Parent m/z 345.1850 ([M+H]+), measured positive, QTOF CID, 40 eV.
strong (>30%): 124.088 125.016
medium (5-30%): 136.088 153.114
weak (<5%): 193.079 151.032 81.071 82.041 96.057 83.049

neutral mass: 344.1768
precursor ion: C19H26ClN4+
diagnostic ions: 125.016 = chlorobenzyl
formula: C19H25ClN4
rdbe: 9
groups: secondary amine; benzene ring; aryl chloride
smiles: Clc1cccc(C(NCc2nnc3n2CCCC3)C2CCCC2)c1
